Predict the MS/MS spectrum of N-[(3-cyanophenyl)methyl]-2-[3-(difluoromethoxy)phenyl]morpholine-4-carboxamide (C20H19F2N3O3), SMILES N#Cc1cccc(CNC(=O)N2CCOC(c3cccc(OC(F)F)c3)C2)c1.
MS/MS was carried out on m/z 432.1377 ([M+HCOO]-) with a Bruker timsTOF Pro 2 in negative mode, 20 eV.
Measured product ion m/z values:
m/z (Th)	norm. int.	ion
157.0409	131	C9H5N2O-
185.0421	131	C9H7F2O2-
200.0829	66	C11H10N3O-
228.0840	311	C11H12F2NO2-
386.1324	999	C20H18F2N3O3-
